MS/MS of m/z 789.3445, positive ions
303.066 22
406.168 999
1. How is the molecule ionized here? [2M+Na]+
2. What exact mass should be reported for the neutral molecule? 383.1780
3. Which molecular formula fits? C20H25N5OS
4. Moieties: amide, pyrazole, thiazole, pyrimidine
5. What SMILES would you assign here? Cc1cc(C)n2nc(C)c(C(=O)NCCCc3nc4c(s3)CCCC4)c2n1
6. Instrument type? Bruker timsTOF Pro 2
7. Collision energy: 60 eV
8. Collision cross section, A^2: 273.0
